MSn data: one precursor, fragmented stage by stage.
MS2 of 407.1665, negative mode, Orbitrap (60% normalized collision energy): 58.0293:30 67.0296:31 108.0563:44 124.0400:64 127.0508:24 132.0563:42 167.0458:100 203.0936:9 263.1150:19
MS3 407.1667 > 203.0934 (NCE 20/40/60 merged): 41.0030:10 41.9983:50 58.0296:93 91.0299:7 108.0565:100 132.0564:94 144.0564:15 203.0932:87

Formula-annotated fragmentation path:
C17H23N6O6- -(C7H12N2O5)-> C10H11N4O-
ADDUCT	[M+HCOO]-
FORMULA	C16H22N6O4
SMILES	O=C(C(Cc1cnc[nH]1)NC(=O)C1CCC(=O)N1)N1CCCC1C(N)=O
NAME	protirelin
REPORTED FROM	Homo sapiens
